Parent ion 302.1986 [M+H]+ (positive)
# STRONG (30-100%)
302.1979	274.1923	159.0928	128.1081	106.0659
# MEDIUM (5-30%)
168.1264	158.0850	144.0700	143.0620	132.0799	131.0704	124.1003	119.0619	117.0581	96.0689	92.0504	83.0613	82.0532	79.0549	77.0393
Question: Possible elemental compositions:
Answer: C14H28N3O2P (-2.0 ppm), C16H23N5O (+3.5 ppm), C13H27N5OS (-7.7 ppm), C11H23F4N5 (+7.9 ppm), C15H27NO5 (+8.0 ppm); 10 CHNOPSFCl formulas within 10 ppm
Question: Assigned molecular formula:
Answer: C16H23N5O
Question: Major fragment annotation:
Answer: 128.1081 C7H14NO+; 106.0659 C7H8N+; 77.0393 C6H5+
Question: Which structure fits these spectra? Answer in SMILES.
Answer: Cc1ncccc1Cn1cc(CN2CC(C)OC(C)C2)nn1
Question: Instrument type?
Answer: Bruker timsTOF Pro 2
Question: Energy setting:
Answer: 20/40/60 eV combined
Question: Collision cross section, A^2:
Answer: 178.6
